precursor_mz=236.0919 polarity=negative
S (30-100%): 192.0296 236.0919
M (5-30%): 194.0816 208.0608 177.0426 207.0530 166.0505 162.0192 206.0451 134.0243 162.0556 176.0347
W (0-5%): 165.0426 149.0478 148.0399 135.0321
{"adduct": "[M-H]-", "neutral_mass": "237.1001", "candidate_formulas": "C7H16ClN5O2 (-0.3 ppm), C6H16N5O3P (+0.4 ppm), C13H16FNS (+1.8 ppm), C12H15NO4 (-3.9 ppm); 5 CHNOPSFCl formulas within 5 ppm", "formula": "C12H15NO4", "fragments": "208.0608 C10H10NO4-; 194.0816 C10H12NO3-; 192.0296 C9H6NO4-", "class": "Benzoic acids and derivatives", "smiles": "CCOc1cc(NC(C)=O)ccc1C(=O)OC", "name": "Ethopabate", "instrument": "Orbitrap ID-X", "collision_energy": "NCE 30%"}
